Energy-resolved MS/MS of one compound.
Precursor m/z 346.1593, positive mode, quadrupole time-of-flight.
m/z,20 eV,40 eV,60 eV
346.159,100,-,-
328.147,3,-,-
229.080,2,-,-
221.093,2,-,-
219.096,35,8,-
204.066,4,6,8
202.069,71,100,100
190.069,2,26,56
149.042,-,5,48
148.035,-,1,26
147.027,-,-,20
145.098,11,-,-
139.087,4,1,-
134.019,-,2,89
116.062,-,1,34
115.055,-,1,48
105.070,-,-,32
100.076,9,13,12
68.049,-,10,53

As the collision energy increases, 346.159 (C18H24N3O2S+) gives way to 202.069 (C12H12NS+) as the dominant ion.
Adduct	[M+H]+
Fragments	219.096 C12H15N2S+; 202.069 C12H12NS+; 190.069 C11H12NS+; 145.098 C6H13N2O2+; 100.076 C5H10NO+; 68.049 C4H6N+
Formula	C18H23N3O2S
Smiles	COC1CNC(C(=O)NCCc2nc(-c3ccccc3)c(C)s2)C1
Name	(2R,4S)-4-methoxy-N-[2-(5-methyl-4-phenyl-1,3-thiazol-2-yl)ethyl]pyrrolidine-2-carboxamide
